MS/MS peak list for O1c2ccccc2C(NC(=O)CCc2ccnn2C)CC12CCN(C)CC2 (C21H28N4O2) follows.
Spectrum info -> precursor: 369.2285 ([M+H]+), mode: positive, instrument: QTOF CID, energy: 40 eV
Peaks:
Large [over 30%]: [112.112, 122.060, 216.139]
Medium [5 to 30%]: [70.065, 95.061, 96.081, 109.089, 110.098, 137.071, 145.065, 154.097, 173.096, 258.125]
Small [up to 5%]: [107.049, 108.081, 369.230]
